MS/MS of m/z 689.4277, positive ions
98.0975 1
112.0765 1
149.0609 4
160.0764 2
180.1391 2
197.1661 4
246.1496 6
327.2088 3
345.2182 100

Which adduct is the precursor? [2M+H]+. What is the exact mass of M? 344.2100. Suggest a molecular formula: C20H28N2O3. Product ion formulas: 345.2182 C20H29N2O3+; 246.1496 C15H20NO2+; 197.1661 C11H21N2O+; 149.0609 C9H9O2+. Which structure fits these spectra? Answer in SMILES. O=C(O)c1ccccc1CCN1CCC(CN2CCCCC2=O)CC1. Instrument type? Bruker timsTOF Pro 2. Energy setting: 60 eV. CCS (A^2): 261.7.
